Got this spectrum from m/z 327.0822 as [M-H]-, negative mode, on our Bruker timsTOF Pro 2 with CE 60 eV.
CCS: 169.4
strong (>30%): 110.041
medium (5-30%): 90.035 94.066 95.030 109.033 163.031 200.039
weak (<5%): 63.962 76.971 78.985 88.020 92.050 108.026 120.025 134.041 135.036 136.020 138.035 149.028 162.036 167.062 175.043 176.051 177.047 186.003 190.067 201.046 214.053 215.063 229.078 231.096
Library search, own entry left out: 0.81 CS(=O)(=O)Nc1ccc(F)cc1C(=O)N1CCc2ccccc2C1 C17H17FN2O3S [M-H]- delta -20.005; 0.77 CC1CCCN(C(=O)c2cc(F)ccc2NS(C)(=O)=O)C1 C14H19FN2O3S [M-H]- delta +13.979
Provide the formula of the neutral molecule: C14H17FN2O4S
Top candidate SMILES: CS(=O)(=O)Nc1ccc(F)cc1C(=O)N1CC(O)C2(CC2)C1
